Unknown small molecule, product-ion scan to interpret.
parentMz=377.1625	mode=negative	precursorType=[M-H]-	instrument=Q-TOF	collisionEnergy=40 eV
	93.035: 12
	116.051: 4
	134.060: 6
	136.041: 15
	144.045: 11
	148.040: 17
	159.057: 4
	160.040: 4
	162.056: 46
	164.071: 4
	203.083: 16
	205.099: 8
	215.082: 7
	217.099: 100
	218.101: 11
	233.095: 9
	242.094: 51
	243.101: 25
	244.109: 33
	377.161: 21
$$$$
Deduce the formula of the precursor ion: C21H21N4O3-
Q: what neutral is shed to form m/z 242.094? C8H9NO
Suggest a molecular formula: C21H22N4O3
Molecular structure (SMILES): C(c1nnc(-c2ccccc2C)o1)N1CCN(C(=O)c2cccc(O)c2)CC1
